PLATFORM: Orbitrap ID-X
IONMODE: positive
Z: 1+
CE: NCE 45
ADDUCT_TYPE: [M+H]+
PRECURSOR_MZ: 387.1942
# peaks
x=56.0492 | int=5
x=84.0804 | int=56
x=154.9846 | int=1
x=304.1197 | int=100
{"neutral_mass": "386.1855", "candidate_formulas": "C15H28F2N2O7 (+1.2 ppm), C19H31FN2OS2 (+1.9 ppm), C18H27F5O3 (-2.9 ppm), C22H22N6O (+3.7 ppm), C18H28ClFN4O2 (-4.0 ppm); 42 CHNOPSFCl formulas within 5 ppm", "formula": "C22H22N6O", "rdbe": "15", "class": "Diphenylethers", "groups": "secondary amine; benzene ring; piperidine; pyrazole; pyrimidine", "smiles": "Nc1ncnc2c1c(-c1ccc(Oc3ccccc3)cc1)nn2C1CCCNC1", "name": "Btk inhibitor 1"}
